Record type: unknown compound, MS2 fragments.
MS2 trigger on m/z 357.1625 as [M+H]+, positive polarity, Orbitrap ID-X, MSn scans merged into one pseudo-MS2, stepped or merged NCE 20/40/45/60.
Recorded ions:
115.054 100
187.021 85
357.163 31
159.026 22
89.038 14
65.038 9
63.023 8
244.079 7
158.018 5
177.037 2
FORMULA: C20H24N2O2S
NAME: 1-(oxolan-3-yl)-4-[4-(thiophen-3-yl)benzoyl]-1,4-diazepane
SMILES: O=C(c1ccc(-c2ccsc2)cc1)N1CCCN(C2CCOC2)CC1
